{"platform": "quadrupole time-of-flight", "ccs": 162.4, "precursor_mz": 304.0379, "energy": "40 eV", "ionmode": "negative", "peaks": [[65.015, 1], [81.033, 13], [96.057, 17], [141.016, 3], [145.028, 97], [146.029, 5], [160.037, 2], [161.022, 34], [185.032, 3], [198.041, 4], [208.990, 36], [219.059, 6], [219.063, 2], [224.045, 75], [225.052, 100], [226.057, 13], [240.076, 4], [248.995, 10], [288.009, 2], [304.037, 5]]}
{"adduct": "[M-H]-", "neutral_mass": "305.0446", "precursor_ion": "C11H9F3N3O2S-", "fragments": "208.990 C7H4F3O2S-; 145.028 C7H4F3-", "formula": "C11H10F3N3O2S", "rdbe": "7", "groups": "sulfonamide; benzene ring; pyrazole; trifluoromethyl", "smiles": "Cn1ccc(NS(=O)(=O)c2ccc(C(F)(F)F)cc2)n1"}
